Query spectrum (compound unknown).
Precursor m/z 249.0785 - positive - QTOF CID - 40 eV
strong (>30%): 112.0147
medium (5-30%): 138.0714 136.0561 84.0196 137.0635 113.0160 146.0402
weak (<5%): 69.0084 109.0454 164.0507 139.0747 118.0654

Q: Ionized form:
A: [M+H]+
Q: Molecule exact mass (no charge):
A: 248.0710
Q: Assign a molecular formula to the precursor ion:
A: C11H10FN4O2+
Q: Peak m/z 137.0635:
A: C8H8FN+
Q: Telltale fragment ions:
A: 109.0454 = fluorobenzyl
Q: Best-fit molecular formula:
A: C11H9FN4O2
Q: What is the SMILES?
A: O=C(c1nc(=O)[nH][nH]1)N1CCc2ccc(F)cc21
